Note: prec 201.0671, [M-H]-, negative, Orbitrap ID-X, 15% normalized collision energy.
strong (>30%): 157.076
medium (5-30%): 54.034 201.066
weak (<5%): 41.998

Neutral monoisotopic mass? 202.0742. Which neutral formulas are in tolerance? C11H10N2O2 (+0.7 ppm), C8H11FN2O3 (-4.9 ppm), C6H11ClN6 (+5.0 ppm); 5 CHNOPSFCl formulas within 5 ppm. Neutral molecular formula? C11H10N2O2. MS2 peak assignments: 157.076 C10H9N2-. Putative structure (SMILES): Cc1c(-c2ccccc2)n[nH]c1C(=O)O.
